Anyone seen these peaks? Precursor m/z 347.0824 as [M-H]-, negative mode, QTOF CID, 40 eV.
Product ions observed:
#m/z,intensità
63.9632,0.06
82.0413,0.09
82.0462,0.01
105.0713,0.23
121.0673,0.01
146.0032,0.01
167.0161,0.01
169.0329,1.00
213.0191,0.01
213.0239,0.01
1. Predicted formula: C15H16N4O4S
2. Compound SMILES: CCc1ccc(S(=O)(=O)Nc2ccn(CCC#N)n2)cc1C(=O)O
